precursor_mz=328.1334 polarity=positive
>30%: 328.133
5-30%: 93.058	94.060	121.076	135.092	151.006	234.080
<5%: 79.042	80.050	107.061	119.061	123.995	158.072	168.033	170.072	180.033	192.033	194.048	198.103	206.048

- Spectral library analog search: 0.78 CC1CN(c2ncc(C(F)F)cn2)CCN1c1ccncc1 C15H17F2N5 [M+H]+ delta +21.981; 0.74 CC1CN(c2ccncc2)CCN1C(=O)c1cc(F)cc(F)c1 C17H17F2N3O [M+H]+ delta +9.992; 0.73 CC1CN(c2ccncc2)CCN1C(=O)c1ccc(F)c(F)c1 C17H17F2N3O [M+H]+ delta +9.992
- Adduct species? [M+H]+
- Which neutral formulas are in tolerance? C15H17N7S (-1.5 ppm), C17H20F3NS (-2.2 ppm), C17H18ClN5 (+3.2 ppm), C12H23F2N3OS2 (+3.2 ppm); 50 CHNOPSFCl formulas within 10 ppm
- From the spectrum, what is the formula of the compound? C17H18ClN5
- Structural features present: nitrile, pyridine, piperazine, aryl chloride
- Please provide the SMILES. Cc1nc(N2CCN(c3ccncc3)C(C)C2)c(Cl)cc1C#N
- Instrument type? Bruker timsTOF Pro 2
- Collision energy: stepped 20/40/60 eV
- CCS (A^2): 184.3
